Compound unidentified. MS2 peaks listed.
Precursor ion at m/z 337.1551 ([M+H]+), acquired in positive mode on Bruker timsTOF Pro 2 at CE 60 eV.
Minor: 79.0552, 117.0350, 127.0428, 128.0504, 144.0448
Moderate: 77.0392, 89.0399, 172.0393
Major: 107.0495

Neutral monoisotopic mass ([M+H]+): 337.1551 - 1.0073 = 336.1478 Da
Neutral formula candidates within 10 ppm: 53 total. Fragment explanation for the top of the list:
C13H20N8OS -0.8 ppm, 100%
C20H20N2O3 +1.3 ppm, 100%
C17H21FN2O4 -2.1 ppm, 100%
C15H21ClN6O +3.8 ppm, 100%
C14H21N6O2P +4.4 ppm, 100%
Equal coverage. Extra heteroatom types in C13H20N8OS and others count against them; C20H20N2O3 stands (+1.3 ppm, RDBE 12).
Peak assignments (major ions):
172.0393 C10H6NO2+, loss of C10H15NO
144.0448 C9H6NO+, loss of C11H15NO2
107.0495 C7H7O+, loss of C13H14N2O2; hydroxybenzyl
89.0399 C7H5+, loss of C13H16N2O3
77.0392 C6H5+, loss of C14H16N2O3; phenyl
Suggested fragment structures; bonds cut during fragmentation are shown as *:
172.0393 *C(=O)c1c[nH]c(=O)c2ccccc12
144.0448 *c1c[nH]c(=O)c2ccccc12
89.0399 *Cc1ccc(*)cc1
77.0392 *c1ccc(*)cc1
These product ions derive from C(=O)(NCc1ccc(OCCC)cc1)c1c[nH]c(=O)c2ccccc12, molecular formula C20H20N2O3.
